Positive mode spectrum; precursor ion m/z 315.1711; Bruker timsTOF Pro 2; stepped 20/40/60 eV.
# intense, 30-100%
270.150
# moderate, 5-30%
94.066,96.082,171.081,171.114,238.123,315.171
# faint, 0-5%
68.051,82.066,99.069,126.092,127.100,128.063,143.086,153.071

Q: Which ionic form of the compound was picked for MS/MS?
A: [M+H]+
Q: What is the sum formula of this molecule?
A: C18H22N2O3
Q: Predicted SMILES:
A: COC1CC(C(N)=O)N(CCOc2cccc3ccccc23)C1
Q: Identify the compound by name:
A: (2S,4S)-4-methoxy-1-[2-(naphthalen-1-yloxy)ethyl]pyrrolidine-2-carboxamide
